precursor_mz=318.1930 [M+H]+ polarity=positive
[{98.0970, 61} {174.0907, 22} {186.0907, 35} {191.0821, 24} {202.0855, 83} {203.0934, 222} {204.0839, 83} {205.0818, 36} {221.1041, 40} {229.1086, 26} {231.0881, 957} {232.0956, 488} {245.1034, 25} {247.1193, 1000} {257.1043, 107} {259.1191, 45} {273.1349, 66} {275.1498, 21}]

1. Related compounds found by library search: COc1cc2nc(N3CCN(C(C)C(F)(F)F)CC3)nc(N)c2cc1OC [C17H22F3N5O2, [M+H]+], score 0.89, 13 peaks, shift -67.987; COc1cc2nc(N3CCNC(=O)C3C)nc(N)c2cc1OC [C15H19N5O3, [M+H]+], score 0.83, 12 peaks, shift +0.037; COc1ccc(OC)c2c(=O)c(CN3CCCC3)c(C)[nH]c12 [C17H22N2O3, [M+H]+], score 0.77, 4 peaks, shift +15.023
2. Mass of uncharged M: 317.1852
3. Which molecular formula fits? C16H23N5O2
4. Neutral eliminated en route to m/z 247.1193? C4H9N
5. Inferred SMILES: C(C)N1CCN(c2nc(N)c3cc(OC)c(OC)cc3n2)CC1
6. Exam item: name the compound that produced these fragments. 2-(4-ethylpiperazin-1-yl)-6,7-dimethoxyquinazolin-4-amine
7. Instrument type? Bruker timsTOF Pro 2
8. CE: 40 eV
9. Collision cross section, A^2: 181.2
